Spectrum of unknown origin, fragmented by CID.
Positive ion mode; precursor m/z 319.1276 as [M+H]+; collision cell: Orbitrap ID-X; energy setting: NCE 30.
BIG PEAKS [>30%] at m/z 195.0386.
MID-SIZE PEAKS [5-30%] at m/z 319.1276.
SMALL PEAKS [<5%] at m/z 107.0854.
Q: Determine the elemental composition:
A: C17H19FN2OS
Q: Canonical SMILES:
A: O=C(CCC1CCCC1)Nc1nc(-c2ccc(F)cc2)cs1
Q: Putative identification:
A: 3-cyclopentyl-N-[4-(4-fluorophenyl)-1,3-thiazol-2-yl]propanamide
